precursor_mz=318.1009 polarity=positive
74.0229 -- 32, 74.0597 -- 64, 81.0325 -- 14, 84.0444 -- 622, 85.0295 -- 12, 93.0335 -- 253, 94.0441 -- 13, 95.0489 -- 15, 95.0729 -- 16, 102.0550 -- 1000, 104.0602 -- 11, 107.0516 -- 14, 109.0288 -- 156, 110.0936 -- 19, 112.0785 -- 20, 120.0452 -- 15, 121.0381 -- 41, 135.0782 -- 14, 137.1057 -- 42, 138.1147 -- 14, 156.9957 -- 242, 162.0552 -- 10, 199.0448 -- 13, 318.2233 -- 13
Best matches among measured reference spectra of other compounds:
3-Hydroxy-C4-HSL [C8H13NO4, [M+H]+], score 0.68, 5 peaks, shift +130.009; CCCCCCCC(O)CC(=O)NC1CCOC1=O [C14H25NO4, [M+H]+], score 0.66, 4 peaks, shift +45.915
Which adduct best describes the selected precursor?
[M+H]+
Candidate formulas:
C13H19NO6S (+1.0 ppm), C15H16N3O3P (+2.2 ppm), C11H16FN5O3S (-6.8 ppm), C17H11N5O2 (+7.4 ppm), C11H13F6N3O (-8.4 ppm); 55 CHNOPSFCl formulas within 10 ppm
Proposed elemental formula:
C13H19NO6S
Give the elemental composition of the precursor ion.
C13H20NO6S+
Canonical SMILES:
CC(C)Oc1ccc(S(=O)(=O)NC(C(=O)O)C(C)O)cc1
Instrument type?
Bruker timsTOF Pro 2
Energy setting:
40 eV
Collision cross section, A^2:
179.2
